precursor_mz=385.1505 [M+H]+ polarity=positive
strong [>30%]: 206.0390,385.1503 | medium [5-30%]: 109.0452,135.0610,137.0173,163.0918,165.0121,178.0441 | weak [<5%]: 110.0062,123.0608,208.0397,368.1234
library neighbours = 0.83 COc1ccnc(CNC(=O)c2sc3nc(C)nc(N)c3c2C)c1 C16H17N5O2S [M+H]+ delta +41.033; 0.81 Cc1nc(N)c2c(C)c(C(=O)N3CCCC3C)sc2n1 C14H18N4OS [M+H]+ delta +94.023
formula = C20H21FN4OS
precursor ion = C20H22FN4OS+
fragments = 208.0397 C8H8N4OS+, 206.0390 C9H8N3OS+, 163.0918 C11H12F+, 135.0610 C9H8F+, 109.0452 C7H6F+
diagnostic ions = 109.0452 = fluorobenzyl
groups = amide; benzene ring; pyrrolidine; thiophene; pyrimidine; aryl fluoride
smiles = Cc1nc(N)c2c(C)c(C(=O)N3CCC(C)(c4cccc(F)c4)C3)sc2n1
instrument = Bruker timsTOF Pro 2
collision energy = stepped 20/40/60 eV
ccs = 195.4
